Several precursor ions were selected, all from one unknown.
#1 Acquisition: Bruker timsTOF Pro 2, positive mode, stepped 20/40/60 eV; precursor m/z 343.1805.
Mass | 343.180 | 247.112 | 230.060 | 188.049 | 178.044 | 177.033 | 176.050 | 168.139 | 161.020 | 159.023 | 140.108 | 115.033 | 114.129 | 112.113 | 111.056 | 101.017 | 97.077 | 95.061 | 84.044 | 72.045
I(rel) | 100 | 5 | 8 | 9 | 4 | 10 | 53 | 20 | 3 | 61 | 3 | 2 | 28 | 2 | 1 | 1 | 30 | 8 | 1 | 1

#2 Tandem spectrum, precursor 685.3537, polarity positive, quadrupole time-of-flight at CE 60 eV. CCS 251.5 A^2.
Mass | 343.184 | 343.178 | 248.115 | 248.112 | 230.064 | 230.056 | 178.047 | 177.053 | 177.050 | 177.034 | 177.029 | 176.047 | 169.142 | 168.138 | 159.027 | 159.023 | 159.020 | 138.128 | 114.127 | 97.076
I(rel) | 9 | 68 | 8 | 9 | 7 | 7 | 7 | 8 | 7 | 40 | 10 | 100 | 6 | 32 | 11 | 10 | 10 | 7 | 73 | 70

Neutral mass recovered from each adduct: 342.1732 from 343.1805 as [M+H]+; 342.1732 from 685.3537 as [2M+H]+.
1. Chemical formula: C15H26N4O3S
2. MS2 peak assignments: from the [M+H]+ precursor, 230.060 C8H12N3O3S+, 168.139 C10H18NO+, 114.129 C7H16N+, 97.077 C5H9N2+, 95.061 C5H7N2+
3. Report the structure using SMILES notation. CCC1CCCCN1C(=O)CCNS(=O)(=O)c1cn(C)c(C)n1
4. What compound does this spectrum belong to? N-[3-(2-ethylpiperidin-1-yl)-3-oxopropyl]-1,2-dimethyl-1H-imidazole-4-sulfonamide
